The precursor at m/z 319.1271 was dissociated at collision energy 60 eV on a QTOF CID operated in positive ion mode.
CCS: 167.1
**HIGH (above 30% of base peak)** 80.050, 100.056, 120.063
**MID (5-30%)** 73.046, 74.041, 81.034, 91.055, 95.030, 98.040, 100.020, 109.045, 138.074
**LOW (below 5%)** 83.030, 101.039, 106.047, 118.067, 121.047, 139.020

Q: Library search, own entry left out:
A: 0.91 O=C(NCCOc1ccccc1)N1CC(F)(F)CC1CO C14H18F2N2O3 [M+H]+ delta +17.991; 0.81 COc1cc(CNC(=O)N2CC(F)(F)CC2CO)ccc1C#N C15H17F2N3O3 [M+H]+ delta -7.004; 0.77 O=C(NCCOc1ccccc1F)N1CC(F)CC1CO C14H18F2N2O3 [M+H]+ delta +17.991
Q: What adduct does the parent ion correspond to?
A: [M+H]+
Q: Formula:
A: C14H17F3N2O3
Q: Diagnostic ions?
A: 109.045 = fluorobenzyl
Q: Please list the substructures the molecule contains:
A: alcohol; urea; benzene ring; pyrrolidine; aryl fluoride
Q: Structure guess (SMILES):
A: C1C(CO)N(C(=O)NCCOc2ccccc2F)CC1(F)F
Q: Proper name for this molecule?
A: 4,4-difluoro-N-[2-(2-fluorophenoxy)ethyl]-2-(hydroxymethyl)pyrrolidine-1-carboxamide
